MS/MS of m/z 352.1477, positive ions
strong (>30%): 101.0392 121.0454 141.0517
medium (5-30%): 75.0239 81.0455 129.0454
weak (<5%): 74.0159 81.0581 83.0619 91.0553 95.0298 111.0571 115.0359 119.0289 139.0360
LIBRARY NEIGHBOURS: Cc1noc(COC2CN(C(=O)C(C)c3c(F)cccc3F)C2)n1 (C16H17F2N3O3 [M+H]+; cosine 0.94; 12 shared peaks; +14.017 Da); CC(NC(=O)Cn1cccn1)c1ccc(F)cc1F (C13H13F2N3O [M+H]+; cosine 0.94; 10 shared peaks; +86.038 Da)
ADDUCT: [M+H]+
FORMULA: C17H19F2N3O3
FRAGMENTS: 141.0517 C8H7F2+; 115.0359 C6H5F2+; 81.0581 C5H7N+
GROUPS: amide, benzene ring, aryl fluoride
NAME: 2-(2,6-difluorophenyl)-1-{3-[(3-ethyl-1,2,4-oxadiazol-5-yl)methoxy]azetidin-1-yl}propan-1-one
SMILES: CCc1noc(COC2CN(C(=O)C(C)c3c(F)cccc3F)C2)n1
INSTRUMENT: Bruker timsTOF Pro 2
COLLISION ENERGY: 60 eV
